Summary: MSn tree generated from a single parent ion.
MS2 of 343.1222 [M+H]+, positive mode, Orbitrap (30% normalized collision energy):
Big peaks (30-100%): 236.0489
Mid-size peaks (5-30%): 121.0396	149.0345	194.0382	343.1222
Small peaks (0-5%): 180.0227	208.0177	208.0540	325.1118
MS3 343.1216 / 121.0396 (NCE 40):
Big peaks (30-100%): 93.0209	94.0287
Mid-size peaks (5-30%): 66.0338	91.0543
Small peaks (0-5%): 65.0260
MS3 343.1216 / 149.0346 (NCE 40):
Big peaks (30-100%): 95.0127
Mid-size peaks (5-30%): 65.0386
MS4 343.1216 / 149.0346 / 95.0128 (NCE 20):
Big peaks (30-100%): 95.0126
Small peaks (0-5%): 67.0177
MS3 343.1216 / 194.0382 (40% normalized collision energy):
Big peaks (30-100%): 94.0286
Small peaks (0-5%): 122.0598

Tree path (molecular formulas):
C17H19N4O2S+, minus C9H11NO gives C8H8N3OS+
Which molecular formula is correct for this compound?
C17H18N4O2S
Best-matching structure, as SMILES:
CCn1c(SCC(=O)Nc2ccccc2C)nnc1-c1ccco1
